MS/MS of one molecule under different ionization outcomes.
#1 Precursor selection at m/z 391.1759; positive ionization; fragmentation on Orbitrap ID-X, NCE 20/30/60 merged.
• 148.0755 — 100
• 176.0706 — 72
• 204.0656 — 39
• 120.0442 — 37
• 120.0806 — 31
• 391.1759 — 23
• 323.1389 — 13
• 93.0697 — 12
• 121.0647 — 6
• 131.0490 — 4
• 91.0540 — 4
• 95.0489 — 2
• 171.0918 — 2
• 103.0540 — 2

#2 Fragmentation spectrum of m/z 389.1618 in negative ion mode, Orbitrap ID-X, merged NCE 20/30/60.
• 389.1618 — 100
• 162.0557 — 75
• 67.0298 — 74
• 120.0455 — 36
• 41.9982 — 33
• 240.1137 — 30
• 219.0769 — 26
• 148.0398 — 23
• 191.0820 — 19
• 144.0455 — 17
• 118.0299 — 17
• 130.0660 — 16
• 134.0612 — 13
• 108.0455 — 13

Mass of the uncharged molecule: 390.1686 from 391.1759 as [M+H]+; 390.1691 from 389.1618 as [M-H]-.
1. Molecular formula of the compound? C22H22N4O3
2. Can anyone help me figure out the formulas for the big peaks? from the [M-H]- precursor, 219.0769 C11H11N2O3-, 162.0557 C9H8NO2-, 120.0455 C7H6NO-, 67.0298 C3H3N2-, 41.9982 CNO-
3. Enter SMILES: CC1Oc2ccccc2N(CC(=O)NCc2ccccc2Cn2ccnc2)C1=O
